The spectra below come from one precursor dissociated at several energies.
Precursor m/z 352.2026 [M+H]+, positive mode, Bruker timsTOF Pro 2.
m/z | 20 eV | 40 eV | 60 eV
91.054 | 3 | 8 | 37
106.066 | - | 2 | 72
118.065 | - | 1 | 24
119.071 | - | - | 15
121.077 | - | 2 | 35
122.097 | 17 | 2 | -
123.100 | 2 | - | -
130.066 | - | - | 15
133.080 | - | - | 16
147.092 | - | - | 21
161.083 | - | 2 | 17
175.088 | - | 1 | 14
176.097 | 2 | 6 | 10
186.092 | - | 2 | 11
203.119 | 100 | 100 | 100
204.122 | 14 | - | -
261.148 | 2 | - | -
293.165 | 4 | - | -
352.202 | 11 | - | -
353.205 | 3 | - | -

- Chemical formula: C21H25N3O2
- Elucidated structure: CC(Nc1ccc(N2CCCC2=O)cc1)C(=O)N(C)Cc1ccccc1
